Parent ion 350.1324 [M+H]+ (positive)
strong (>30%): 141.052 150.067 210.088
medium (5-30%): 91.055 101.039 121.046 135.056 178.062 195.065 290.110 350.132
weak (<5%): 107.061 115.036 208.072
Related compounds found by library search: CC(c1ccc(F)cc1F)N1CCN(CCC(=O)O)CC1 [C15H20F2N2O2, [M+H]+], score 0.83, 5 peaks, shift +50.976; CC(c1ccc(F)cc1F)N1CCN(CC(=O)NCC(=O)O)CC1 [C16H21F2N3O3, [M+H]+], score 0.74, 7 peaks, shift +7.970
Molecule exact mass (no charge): 349.1238
What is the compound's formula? C17H17F2N3O3
Calculate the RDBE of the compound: 10
Library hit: methyl 2-[2-(2,3-difluorophenyl)ethyl]-3-oxo-2H,3H,5H,6H,7H,8H-pyrido[4,3-c]pyridazine-6-carboxylate
Give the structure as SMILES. COC(=O)N1CCc2nn(CCc3cccc(F)c3F)c(=O)cc2C1
Which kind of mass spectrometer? Bruker timsTOF Pro 2
Which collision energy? 40 eV
Collision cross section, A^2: 174.6
